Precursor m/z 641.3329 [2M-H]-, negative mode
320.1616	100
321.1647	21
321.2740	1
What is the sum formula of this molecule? C16H23N3O4
Instrument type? Bruker timsTOF Pro 2
Energy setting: 20 eV
CCS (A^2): 264.7
